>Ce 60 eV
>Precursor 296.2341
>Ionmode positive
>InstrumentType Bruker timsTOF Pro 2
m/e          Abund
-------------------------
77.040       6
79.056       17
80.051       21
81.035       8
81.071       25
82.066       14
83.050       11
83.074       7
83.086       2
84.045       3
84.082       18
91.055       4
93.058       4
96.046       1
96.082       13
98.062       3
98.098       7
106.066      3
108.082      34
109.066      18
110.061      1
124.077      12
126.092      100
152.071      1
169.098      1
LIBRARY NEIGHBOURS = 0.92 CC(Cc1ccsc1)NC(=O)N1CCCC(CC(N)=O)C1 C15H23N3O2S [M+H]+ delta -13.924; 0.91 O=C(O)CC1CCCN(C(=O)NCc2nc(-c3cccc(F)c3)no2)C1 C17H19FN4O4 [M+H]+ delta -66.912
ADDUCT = [M+H]+
NEUTRAL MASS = 295.2260
CANDIDATE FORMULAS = C9H29N9S (+0.5 ppm), C16H29N3O2 (+2.9 ppm), C11H30ClN7 (+5.8 ppm), C9H26FN9O (+8.1 ppm); 6 CHNOPSFCl formulas within 10 ppm
FORMULA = C16H29N3O2
SMILES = C1(CC(=O)NCC2CC2)CCCN(C(=O)NCC(C)C)C1
